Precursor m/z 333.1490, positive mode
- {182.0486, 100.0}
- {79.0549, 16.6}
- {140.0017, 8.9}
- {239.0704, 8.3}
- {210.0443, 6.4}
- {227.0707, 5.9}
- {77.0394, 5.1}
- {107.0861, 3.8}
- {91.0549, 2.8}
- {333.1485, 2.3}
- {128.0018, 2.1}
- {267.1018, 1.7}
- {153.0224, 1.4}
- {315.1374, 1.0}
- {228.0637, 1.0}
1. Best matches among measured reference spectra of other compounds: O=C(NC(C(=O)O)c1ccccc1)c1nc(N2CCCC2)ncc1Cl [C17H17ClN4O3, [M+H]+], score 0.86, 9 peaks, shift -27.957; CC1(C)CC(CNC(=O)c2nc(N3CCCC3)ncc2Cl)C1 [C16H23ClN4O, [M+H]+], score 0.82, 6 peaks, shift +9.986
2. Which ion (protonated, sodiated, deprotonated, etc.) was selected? [M+H]+
3. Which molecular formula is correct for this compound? C17H21ClN4O
4. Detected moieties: amide; pyrrolidine; pyrimidine; aryl chloride
5. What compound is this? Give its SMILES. O=C(c1nc(N2CCCC2)ncc1Cl)N1CC2C3CCC(C3)C21
6. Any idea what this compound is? 3-[5-chloro-2-(pyrrolidin-1-yl)pyrimidine-4-carbonyl]-3-azatricyclo[4.2.1.0,2,5]nonane
7. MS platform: Bruker timsTOF Pro 2
8. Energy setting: 40 eV
